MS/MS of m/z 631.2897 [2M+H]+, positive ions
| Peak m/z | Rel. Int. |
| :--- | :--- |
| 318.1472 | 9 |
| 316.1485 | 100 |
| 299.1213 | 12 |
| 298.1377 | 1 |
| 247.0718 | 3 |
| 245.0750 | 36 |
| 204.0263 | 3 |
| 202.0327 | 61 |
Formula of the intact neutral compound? C17H21N3OS
Which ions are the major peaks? 316.1485 C17H22N3OS+, 299.1213 C17H19N2OS+, 245.0750 C13H13N2OS+, 202.0327 C11H8NOS+
Assigned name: 3,3-dimethyl-1-[4-(2-methyl-1,3-thiazol-4-yl)benzoyl]piperazine
Structural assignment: Cc1nc(-c2ccc(C(=O)N3CCNC(C)(C)C3)cc2)cs1
Instrument: Bruker timsTOF Pro 2
CE: 40 eV
Collision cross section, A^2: 266.5
